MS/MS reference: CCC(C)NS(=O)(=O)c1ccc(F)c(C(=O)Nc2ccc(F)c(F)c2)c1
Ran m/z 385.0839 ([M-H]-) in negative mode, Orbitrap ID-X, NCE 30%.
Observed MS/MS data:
large (over 30%): 230.0650
medium (5 to 30%): 136.0436 [C4H10NO2S-], 385.0827 [C17H16F3N2O3S-]
small (up to 5%): 111.0249, 128.0314 [C6H4F2N-], 154.0107 [C7H2F2NO-], 301.1148, 365.0762 [C17H15F2N2O3S-]
